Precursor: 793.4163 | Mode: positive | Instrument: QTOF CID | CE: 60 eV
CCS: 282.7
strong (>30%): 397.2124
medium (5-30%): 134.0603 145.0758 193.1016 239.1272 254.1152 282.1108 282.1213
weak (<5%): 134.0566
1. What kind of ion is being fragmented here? [2M+H]+
2. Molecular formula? C23H28N2O4
3. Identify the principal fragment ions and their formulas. 397.2124 C23H29N2O4+; 282.1108 C17H16NO3+; 145.0758 C9H9N2+; 134.0603 C8H8NO+
4. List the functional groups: carboxylic acid; amide; tertiary amine; benzene ring; morpholine
5. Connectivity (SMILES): CC1CN(Cc2ccc(C(=O)NC(Cc3ccccc3)C(=O)O)cc2)CC(C)O1
